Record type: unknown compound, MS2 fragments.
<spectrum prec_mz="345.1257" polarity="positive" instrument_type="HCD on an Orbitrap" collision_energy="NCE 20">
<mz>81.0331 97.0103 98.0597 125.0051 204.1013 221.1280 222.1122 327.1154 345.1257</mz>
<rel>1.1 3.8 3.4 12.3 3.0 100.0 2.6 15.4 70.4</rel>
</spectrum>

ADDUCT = [M+H]+
FORMULA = C18H20N2O3S
SMILES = COc1ccc(N2CC(CNC(=O)Cc3cccs3)CC2=O)cc1
